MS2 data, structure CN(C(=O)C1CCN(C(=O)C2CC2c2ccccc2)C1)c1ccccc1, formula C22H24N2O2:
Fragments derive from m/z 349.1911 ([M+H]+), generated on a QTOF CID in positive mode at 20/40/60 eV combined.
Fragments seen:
HIGH, > 30 %: [98.0604 [C5H8NO+], 117.0703 [C9H9+], 127.0546 [C10H7+], 145.0651 [C10H9O+], 205.1338 [C12H17N2O+], 349.1913 [C22H25N2O2+]]
MID, 5–30 %: [91.0546 [C7H7+], 108.0813 [C7H10N+], 115.0545 [C9H7+], 120.0812 [C8H10N+], 134.0603 [C8H8NO+], 155.0608 [C10H7N2+], 176.1074 [C11H14NO+], 188.1073 [C12H14NO+], 242.1179 [C15H16NO2+]]
LOW, ≤ 5 %: [70.0656 [C4H8N+]]
CCS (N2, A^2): 189.1
